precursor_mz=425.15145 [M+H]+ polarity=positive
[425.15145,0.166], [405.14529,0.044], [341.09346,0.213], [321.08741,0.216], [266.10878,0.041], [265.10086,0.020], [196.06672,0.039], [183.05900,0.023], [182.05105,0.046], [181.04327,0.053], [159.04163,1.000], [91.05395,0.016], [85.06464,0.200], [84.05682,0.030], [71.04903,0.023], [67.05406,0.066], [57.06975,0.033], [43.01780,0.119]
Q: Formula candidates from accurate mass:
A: C15H22F6N2O5 (+2.1 ppm), C21H23F3N2O2S (+2.2 ppm), C17H29ClF4O3S (-4.8 ppm), C18H27F2O7P (-4.9 ppm); 107 CHNOPSFCl formulas within 5 ppm
Q: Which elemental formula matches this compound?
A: C21H23F3N2O2S
Q: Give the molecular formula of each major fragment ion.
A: 341.09346 C16H16F3N2OS+, 159.04163 C8H6F3+, 85.06464 C5H9O+, 67.05406 C5H7+, 43.01780 C2H3O+
Q: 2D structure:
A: O=c1nc(SCc2ccc(C(F)(F)F)cc2)c2c(n1CC1CCCO1)CCCC2
Q: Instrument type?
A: Orbitrap ID-X
Q: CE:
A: NCE 45
